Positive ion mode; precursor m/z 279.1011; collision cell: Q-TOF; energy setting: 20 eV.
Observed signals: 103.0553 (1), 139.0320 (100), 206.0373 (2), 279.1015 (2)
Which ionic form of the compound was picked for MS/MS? [M+H]+. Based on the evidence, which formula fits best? C13H15ClN4O. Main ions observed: 139.0320 C8H8Cl+. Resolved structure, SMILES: Cc1cc(Cl)ccc1Cn1cc(C(=O)N(C)C)nn1.
